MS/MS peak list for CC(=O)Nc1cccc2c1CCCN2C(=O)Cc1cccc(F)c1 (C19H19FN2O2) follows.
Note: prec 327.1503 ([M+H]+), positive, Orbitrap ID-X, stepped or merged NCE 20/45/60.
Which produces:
> (109.045,48) = C7H6F+
> (121.076,56) = C7H9N2+
> (122.060,24)
> (132.081,10) = C9H10N+
> (149.107,71) = C9H13N2+
> (150.091,43) = C9H12NO+
> (163.086,39) = C9H11N2O+
> (173.107,6) = C11H13N2+
> (175.087,2) = C10H11N2O+
> (191.118,42) = C11H15N2O+
> (327.150,100) = C19H20FN2O2+
